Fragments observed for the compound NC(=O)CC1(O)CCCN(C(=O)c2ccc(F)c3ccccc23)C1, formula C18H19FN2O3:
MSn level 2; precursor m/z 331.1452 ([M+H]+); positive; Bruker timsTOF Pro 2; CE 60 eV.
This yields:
Product m/z: 96.0805 125.0390 145.0452 173.0402
height: 0.026 0.112 1.000 0.190
assignment: [C6H10N+] [C10H5+] [C10H6F+] [C11H6FO+]
